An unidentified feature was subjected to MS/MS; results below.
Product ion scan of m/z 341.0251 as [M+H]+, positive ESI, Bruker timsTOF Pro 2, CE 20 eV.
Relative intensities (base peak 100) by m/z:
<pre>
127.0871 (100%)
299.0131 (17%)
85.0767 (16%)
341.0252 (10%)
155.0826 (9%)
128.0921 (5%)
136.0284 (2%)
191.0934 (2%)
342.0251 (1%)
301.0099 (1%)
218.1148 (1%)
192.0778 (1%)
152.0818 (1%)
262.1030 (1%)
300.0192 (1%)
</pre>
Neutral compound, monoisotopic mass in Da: 340.0171
Formula, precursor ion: C12H14BrN4O3+
For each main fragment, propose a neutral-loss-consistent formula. 299.0131 C10H12BrN4O2+; 127.0871 C6H11N2O+; 85.0767 C4H9N2+
m/z 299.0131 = C10H12BrN4O2+
What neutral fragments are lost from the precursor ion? C2H2O (ketene) to 299.0131
Proposed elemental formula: C12H13BrN4O3
How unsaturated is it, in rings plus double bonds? 8
Which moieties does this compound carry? amide, primary amine, pyrrolidine, furan, aryl bromide
Best-matching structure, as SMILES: CC(=O)N1CCC(N)(c2nc(-c3ccc(Br)o3)no2)C1
What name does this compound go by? 1-{3-amino-3-[3-(5-bromofuran-2-yl)-1,2,4-oxadiazol-5-yl]pyrrolidin-1-yl}ethan-1-one
